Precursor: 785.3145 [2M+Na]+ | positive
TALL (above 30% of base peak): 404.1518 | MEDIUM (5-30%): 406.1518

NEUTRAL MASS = 381.1623
FORMULA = C20H23N5OS
FRAGMENTS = 404.1518 C20H23N5NaOS+
INSTRUMENT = Bruker timsTOF Pro 2
COLLISION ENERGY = 40 eV
CCS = 269.2
